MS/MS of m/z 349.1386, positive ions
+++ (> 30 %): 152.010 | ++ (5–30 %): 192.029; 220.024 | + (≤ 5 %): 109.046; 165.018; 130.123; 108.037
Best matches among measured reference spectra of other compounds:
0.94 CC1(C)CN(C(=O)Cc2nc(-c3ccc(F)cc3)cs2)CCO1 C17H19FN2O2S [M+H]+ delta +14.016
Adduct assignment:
[M+H]+
What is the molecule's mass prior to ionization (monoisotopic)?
348.1308
So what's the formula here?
C18H21FN2O2S
To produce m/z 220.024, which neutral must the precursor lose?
C7H15NO
Functional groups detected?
amide; benzene ring; morpholine; thiazole; aryl fluoride
What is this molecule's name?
1-(2-ethyl-2-methylmorpholin-4-yl)-2-[4-(4-fluorophenyl)-1,3-thiazol-2-yl]ethan-1-one
Propose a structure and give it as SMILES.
CCC1(C)CN(C(=O)Cc2nc(-c3ccc(F)cc3)cs2)CCO1
Instrument:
Bruker timsTOF Pro 2
Energy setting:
60 eV
Collision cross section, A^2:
186.0
